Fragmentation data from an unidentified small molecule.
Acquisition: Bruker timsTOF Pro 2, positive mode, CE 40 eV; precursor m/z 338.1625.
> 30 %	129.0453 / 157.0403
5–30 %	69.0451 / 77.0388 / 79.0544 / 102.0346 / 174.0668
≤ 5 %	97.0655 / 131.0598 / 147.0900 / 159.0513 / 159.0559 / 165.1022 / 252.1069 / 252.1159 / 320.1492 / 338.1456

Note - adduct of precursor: [M+H]+
What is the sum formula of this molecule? C18H19N5O2
Best-matching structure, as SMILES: O=C(NC1CC(Cn2cccn2)CC1O)c1cnc2cccnc2c1
